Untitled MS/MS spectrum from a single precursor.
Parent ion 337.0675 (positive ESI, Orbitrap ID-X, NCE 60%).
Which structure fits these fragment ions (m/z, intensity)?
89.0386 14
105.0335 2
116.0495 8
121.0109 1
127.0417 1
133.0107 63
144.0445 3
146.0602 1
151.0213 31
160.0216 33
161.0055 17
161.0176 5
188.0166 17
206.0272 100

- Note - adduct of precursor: [M+H]+
- What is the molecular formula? C15H16N2O3S2
- Structural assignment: CS(=O)(=O)C1CCN(C(=O)c2ncsc2-c2ccccc2)C1
